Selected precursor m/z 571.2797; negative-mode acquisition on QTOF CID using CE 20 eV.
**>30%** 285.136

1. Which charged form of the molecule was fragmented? [2M-H]-
2. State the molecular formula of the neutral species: C15H18N4O2
